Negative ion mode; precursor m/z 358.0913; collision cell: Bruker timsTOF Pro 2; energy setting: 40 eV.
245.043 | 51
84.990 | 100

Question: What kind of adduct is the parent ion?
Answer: [M-H]-
Question: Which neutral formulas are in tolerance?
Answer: C15H17N7S2 (-0.3 ppm), C12H26NO5PS2 (-1.2 ppm), C16H16F3NO5 (+1.4 ppm), C10H18FN3O10 (+2.7 ppm), C15H20ClFN3O2P (+5.6 ppm); 97 CHNOPSFCl formulas within 10 ppm
Question: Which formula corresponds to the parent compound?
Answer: C16H16F3NO5
Question: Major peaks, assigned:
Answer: 84.990 CF3O-
Question: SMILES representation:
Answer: O=C(O)C1COCCN1C(=O)C1CC1c1ccccc1OC(F)(F)F
